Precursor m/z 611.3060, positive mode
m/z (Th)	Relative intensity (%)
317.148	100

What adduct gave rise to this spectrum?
[2M+Na]+
What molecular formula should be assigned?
C15H22N2O4
The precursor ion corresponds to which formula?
C30H44N4NaO8+
Main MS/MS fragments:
317.148 C15H22N2NaO4+
Which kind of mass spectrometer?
Bruker timsTOF Pro 2
CE:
20/40/60 eV combined
CCS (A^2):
238.6
